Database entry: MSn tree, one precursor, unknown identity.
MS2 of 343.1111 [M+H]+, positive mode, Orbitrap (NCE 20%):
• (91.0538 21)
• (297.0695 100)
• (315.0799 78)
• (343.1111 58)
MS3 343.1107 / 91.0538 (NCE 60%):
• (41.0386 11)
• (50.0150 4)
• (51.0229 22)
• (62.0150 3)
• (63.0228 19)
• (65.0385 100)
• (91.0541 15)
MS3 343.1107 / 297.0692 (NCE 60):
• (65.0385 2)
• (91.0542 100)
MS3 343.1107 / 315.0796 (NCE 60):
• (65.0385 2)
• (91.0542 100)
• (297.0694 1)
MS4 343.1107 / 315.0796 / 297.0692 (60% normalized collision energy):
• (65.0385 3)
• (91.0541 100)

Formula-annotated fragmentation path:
C18H19N2O3S+, minus C11H12N2O3S gives C7H7+
C18H19N2O3S+, minus C2H6O gives C16H13N2O2S+
C18H19N2O3S+, minus C2H4 gives C16H15N2O3S+, minus H2O gives C16H13N2O2S+
{"formula": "C18H18N2O3S", "smiles": "CCOC(=O)c1sc(C)c2c(=O)n(Cc3ccccc3)c(C)nc12", "name": "ethyl 3-benzyl-2,5-dimethyl-4-oxo-3,4-dihydrothieno[3,4-d]pyrimidine-7-carboxylate"}
